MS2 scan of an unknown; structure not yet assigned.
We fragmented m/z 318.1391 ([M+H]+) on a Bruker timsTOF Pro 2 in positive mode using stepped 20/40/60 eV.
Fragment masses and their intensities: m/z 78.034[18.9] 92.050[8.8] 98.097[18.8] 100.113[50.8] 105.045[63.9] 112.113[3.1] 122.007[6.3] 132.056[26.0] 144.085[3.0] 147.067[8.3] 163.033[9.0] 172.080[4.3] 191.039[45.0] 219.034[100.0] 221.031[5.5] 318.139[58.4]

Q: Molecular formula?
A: C15H19N5OS
Q: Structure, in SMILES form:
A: CC1CCCCN1C(=O)CSc1n[nH]c(-c2ccccn2)n1
